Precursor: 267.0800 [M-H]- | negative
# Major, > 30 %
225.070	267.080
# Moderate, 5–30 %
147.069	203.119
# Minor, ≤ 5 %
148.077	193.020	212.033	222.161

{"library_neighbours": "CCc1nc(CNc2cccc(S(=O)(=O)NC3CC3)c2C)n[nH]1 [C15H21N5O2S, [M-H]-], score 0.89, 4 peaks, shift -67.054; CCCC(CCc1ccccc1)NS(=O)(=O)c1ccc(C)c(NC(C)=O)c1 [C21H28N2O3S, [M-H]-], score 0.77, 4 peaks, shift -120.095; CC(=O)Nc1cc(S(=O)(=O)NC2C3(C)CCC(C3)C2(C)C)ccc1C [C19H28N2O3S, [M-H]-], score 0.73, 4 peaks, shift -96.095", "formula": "C12H16N2O3S", "fragments": "225.070 C10H13N2O2S-, 147.069 C9H9NO-", "groups": "amide, sulfonamide, benzene ring", "name": "N-{2-methyl-5-[(prop-2-en-1-yl)sulfamoyl]phenyl}acetamide", "smiles": "C=CCNS(=O)(=O)c1ccc(C)c(NC(C)=O)c1", "instrument": "Bruker timsTOF Pro 2", "collision_energy": "20 eV", "ccs": "168.2"}
